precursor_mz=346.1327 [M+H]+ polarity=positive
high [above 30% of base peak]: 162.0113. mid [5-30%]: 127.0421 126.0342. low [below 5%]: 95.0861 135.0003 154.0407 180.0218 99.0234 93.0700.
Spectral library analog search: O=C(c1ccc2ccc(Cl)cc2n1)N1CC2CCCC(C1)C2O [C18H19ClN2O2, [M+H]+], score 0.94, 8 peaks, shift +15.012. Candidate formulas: C13H17F2N5O4 (+1.6 ppm), C18H20ClN3O2 (+3.0 ppm), C17H20N3O3P (+3.5 ppm); 64 CHNOPSFCl formulas within 10 ppm. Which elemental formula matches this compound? C18H20ClN3O2. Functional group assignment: amide; benzene ring; pyridine; aryl chloride. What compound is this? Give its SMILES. NC(=O)C1CCC(CNC(=O)c2ccc3ccc(Cl)cc3n2)CC1. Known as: N-[(4-carbamoylcyclohexyl)methyl]-7-chloroquinoline-2-carboxamide. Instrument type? Bruker timsTOF Pro 2. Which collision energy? 60 eV. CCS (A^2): 190.8.
